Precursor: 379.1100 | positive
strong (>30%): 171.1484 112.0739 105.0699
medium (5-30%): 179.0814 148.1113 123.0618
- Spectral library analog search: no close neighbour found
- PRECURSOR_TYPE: [M+K]+
- Which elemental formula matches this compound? C16H24N2O4S
- Structure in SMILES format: N1(S(=O)(=O)NC(C)(C)c2cccc(C)c2)CCC(C(=O)O)CC1
- Which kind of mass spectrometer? Bruker timsTOF Pro 2
- Collision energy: 40 eV
- Collision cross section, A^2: 184.5
